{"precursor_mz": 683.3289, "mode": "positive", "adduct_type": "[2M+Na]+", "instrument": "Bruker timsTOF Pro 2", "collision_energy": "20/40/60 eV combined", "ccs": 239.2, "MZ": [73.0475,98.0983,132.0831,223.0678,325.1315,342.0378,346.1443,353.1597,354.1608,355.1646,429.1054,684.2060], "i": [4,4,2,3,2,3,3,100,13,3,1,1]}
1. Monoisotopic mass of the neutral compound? 330.1692
2. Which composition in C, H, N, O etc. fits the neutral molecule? C17H22N4O3
3. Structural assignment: CCOc1ncccc1-c1nc(C2(NC(C)=O)CCCCC2)no1
